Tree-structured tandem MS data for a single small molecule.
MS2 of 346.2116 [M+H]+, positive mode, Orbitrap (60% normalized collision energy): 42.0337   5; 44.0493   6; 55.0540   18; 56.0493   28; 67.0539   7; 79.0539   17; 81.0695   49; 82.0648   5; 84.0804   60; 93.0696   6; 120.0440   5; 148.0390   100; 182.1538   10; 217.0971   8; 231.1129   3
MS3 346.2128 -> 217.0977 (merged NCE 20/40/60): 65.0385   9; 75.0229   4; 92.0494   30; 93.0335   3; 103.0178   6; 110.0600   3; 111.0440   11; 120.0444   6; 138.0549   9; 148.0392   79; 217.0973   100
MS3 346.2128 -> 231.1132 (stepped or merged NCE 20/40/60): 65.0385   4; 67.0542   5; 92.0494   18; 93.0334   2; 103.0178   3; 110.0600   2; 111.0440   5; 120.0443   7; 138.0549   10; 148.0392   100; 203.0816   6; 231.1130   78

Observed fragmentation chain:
C19H28N3O3+ -(C7H15NO)-> C12H13N2O2+
C19H28N3O3+ -(C6H13NO)-> C13H15N2O2+
{"formula": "C19H27N3O3", "smiles": "NC(=O)c1cccc(C(=O)NC2CCN(C3CCCCC3O)CC2)c1"}
